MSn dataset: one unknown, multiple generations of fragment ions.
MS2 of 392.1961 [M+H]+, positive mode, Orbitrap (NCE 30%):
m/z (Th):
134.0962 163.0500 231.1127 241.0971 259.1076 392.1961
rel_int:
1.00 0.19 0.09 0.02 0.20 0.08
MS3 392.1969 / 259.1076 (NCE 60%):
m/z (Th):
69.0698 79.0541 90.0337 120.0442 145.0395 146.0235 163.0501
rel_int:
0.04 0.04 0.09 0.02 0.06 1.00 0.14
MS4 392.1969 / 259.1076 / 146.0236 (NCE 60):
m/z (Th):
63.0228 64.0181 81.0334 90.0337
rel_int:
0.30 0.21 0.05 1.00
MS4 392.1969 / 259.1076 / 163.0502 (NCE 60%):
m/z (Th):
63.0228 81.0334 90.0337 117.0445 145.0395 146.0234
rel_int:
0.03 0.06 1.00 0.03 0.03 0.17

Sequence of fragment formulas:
C23H26N3O3+, minus C9H11N gives C14H15N2O3+, minus C6H11NO gives C8H4NO2+
C23H26N3O3+, minus C9H11N gives C14H15N2O3+, minus C6H8O gives C8H7N2O2+
Give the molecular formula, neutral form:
C23H25N3O3
Translate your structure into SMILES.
O=C(CCCCCn1c(=O)[nH]c2ccccc2c1=O)N1CCc2ccccc2C1
